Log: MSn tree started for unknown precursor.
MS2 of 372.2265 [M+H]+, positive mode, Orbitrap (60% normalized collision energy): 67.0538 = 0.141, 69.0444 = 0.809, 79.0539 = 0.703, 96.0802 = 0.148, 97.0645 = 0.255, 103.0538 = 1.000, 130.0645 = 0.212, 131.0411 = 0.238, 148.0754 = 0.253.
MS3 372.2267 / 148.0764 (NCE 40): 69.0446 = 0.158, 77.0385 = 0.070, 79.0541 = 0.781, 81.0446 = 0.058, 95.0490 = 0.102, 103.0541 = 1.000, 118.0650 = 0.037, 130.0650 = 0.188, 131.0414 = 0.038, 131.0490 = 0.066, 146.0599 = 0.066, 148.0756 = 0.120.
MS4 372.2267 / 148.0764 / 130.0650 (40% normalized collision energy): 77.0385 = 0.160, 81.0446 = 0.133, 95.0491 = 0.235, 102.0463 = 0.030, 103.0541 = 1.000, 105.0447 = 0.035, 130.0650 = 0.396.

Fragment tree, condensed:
C21H30N3O3+, minus C12H20N2O2 gives C9H10NO+, minus H2O gives C9H8N+
FORMULA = C21H29N3O3
SMILES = CC(C)OCc1ccccc1CC(=O)NC1CC(Cn2cccn2)CC1O
